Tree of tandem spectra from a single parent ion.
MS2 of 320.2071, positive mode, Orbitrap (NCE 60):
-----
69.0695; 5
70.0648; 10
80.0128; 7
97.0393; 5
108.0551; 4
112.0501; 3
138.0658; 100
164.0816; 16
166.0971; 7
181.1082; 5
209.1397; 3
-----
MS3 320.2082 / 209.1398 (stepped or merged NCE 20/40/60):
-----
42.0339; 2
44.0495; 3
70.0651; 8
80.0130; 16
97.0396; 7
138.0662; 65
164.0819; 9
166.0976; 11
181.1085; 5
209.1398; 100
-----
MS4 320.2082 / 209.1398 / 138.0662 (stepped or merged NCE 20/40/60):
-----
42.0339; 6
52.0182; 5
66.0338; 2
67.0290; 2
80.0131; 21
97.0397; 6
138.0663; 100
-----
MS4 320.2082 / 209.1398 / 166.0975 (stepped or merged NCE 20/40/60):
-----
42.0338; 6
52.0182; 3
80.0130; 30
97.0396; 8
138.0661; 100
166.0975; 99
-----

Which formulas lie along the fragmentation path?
C16H26N5O2+, minus C6H9NO gives C10H17N4O+, minus C4H9N gives C6H8N3O+
C16H26N5O2+, minus C6H9NO gives C10H17N4O+, minus C2H5N gives C8H12N3O+
- How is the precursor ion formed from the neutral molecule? [M+H]+
- What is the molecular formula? C16H25N5O2
- Please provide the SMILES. CCOc1ccc(N2CCN(C(=O)NC3CCCC3)CC2)nn1
